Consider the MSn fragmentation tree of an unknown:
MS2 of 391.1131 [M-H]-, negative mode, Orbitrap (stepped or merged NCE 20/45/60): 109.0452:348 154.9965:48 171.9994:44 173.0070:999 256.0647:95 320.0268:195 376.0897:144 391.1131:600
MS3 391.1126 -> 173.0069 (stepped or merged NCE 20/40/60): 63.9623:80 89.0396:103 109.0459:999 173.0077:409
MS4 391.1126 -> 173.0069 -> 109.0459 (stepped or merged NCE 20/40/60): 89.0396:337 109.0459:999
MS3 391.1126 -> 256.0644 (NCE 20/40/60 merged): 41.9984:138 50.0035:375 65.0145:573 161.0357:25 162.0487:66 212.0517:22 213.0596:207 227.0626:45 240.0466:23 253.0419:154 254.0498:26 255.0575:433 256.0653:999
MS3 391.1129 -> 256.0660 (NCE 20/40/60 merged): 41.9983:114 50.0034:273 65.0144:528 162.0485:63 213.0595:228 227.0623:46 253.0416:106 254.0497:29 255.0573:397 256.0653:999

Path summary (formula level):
C19H20FN2O4S- -(C8H6FN)-> C11H14NO4S-
C19H20FN2O4S- -(C8H6FN)-> C11H14NO4S-
1. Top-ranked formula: C19H21FN2O4S
2. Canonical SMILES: Cc1cc(F)ccc1S(=O)(=O)Nc1ccc2c(c1)N(C)C(=O)C(C)(C)CO2
